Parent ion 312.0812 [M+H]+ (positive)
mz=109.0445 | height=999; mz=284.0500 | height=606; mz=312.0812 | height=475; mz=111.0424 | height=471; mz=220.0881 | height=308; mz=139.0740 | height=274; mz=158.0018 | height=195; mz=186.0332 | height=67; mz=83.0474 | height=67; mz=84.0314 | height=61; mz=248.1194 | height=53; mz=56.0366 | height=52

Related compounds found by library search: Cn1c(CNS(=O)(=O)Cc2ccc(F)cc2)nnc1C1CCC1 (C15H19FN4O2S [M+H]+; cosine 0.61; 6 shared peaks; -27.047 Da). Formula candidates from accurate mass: C13H14FN3O3S (-0.2 ppm), C11H8F3N7O (-1.0 ppm), C14H7F2N7 (+2.6 ppm); 32 CHNOPSFCl formulas within 5 ppm. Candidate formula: C13H14FN3O3S. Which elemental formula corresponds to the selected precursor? C13H15FN3O3S+. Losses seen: C2H4 (ethylene) to 284.0500. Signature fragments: 109.0445 = fluorobenzyl. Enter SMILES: CCOc1ncc(NS(=O)(=O)Cc2ccccc2F)cn1. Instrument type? Orbitrap ID-X. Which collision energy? stepped or merged NCE 20/30/60.
